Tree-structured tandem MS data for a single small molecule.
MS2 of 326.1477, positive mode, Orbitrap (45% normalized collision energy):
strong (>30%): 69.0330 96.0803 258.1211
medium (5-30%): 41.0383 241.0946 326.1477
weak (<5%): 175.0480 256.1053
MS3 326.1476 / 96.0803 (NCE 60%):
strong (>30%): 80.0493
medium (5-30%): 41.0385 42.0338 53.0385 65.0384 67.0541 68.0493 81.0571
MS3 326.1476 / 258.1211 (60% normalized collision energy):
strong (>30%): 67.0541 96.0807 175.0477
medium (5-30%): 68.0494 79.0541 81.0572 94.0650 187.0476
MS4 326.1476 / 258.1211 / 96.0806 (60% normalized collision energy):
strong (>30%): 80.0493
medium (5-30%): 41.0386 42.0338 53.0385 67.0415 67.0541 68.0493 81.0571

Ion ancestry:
C16H19F3N3O+, minus C10H9F3N2O gives C6H10N+
C16H19F3N3O+, minus C4H4O gives C12H15F3N3+, minus C6H5F3N2 gives C6H10N+
adduct	[M+H]+
formula	C16H18F3N3O
smiles	c1(C(F)(F)F)ccc(N2CC3CCN(C(=O)C4CC4)C3C2)nc1
